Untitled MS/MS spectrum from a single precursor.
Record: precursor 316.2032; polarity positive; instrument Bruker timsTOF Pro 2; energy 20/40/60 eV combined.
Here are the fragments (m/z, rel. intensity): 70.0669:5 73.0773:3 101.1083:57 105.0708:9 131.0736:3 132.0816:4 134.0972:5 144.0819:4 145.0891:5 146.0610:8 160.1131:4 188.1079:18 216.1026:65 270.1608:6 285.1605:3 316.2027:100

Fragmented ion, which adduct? [M+H]+. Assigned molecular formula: C18H25N3O2. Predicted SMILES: N1CCC(N(C)C(=O)C2CCN(c3ccc(C)c(C)c3)C2=O)C1.
